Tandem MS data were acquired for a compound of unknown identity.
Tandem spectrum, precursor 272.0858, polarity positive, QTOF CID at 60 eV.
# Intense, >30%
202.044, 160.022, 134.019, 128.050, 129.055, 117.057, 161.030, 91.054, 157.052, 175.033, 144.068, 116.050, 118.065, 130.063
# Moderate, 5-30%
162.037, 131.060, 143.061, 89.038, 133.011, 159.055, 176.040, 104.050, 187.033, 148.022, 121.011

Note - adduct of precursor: [M+H]+
What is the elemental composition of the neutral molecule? C14H13N3OS
Connectivity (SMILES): O=C1Cc2cc(-c3csc(NC4CC4)n3)ccc2N1
